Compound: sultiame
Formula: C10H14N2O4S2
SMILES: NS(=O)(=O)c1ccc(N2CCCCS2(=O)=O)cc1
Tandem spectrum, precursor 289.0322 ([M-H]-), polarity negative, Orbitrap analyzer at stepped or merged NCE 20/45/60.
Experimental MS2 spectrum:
High (> 30 %): 225.069 [C10H13N2O2S-]	289.031 [C10H13N2O4S2-]. Mid (5–30 %): 61.970 [NOS-]	63.962 [O2S-]	78.973 [HNO2S-]	79.981 [H2NO2S-]	132.069	161.108. Low (≤ 5 %): 77.965 [NO2S-]	106.053	119.061	183.023 [C7H7N2O2S-].
